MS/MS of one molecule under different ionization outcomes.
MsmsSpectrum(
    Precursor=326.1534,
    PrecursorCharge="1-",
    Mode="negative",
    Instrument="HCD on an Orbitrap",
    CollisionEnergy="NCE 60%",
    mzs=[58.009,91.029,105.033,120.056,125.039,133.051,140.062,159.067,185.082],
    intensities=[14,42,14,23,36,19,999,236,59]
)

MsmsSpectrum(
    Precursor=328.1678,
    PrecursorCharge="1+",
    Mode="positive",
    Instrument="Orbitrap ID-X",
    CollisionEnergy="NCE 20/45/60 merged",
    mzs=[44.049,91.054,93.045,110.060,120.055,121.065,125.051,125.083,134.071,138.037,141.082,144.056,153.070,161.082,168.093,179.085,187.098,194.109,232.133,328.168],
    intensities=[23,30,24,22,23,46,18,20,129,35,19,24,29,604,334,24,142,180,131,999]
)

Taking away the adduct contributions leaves 327.1607 from 326.1534 as [M-H]-, 327.1605 from 328.1678 as [M+H]+.
{"formula": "C16H18FN7", "fragments": "from the [M-H]- precursor, 185.082 C10H9N4-; 91.029 C5H3N2-", "smiles": "CCc1ncnc(N2CCN(c3ncnc4cc[nH]c34)CC2)c1F"}
